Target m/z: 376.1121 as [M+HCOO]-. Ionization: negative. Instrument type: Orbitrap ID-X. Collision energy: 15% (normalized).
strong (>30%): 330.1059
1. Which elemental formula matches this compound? C17H15F2N3O2
2. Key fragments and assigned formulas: 330.1059 C17H14F2N3O2-
3. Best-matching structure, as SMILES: CC(NC(=O)c1ccc2cncn2c1)c1cccc(OC(F)F)c1
